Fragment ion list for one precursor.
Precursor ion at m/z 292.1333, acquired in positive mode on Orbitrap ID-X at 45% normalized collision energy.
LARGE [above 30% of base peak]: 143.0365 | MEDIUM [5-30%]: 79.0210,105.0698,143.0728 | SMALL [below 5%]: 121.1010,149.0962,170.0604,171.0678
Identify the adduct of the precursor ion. [M+H-H2O]+. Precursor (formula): C19H18NO2+. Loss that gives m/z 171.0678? C8H9O. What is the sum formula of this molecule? C19H19NO3. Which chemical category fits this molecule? Organoheterocyclic compounds > Indoles and derivatives > Indolecarboxylic acids and derivatives. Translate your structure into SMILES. c1cc(C)c(OCCn2cc(C(=O)O)c3ccccc32)cc1C.
